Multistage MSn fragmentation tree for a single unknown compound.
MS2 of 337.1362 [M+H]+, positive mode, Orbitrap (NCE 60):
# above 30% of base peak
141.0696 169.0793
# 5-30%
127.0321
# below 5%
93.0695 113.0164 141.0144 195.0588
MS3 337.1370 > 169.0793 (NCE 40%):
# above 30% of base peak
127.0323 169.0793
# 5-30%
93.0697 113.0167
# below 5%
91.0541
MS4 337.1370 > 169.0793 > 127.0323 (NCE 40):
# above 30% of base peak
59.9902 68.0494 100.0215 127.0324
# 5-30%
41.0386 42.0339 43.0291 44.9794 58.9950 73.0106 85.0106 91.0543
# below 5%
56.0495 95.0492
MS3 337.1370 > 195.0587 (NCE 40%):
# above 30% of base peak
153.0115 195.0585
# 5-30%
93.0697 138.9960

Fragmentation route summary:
C20H21N2OS+ -(C12H8O)-> C8H13N2S+ -(C3H6)-> C5H7N2S+
C20H21N2OS+ -(C11H10)-> C9H11N2OS+
{"formula": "C20H20N2OS", "smiles": "c1cccc2c(CC(=O)Nc3nc4c(s3)CC(C)CC4)cccc12"}
